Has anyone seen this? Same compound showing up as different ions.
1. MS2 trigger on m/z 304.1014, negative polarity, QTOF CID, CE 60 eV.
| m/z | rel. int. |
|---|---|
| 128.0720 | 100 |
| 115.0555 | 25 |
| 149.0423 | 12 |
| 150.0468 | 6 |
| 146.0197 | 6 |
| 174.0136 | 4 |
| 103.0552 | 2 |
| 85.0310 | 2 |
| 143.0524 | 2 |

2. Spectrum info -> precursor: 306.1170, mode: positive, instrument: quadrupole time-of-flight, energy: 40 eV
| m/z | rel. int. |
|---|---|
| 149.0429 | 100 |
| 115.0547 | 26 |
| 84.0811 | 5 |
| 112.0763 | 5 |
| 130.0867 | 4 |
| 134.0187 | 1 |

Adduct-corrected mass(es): 305.1087 from 304.1014 as [M-H]-; 305.1097 from 306.1170 as [M+H]+.
Formula: C16H19NO3S
Fragments: from the [M-H]- precursor, 174.0136 C10H6OS-; 149.0423 C9H9S-; 146.0197 C9H6S-; 128.0720 C6H10NO2-; 115.0555 C9H7-
Smiles: CC1(C(=O)O)CCN(C(=O)C2SCCc3ccccc32)C1
